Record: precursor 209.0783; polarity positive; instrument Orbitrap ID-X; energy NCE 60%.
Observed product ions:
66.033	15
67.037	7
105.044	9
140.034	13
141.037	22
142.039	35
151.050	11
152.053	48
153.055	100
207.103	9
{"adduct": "[M+Na]+", "formula": "C9H14O4"}
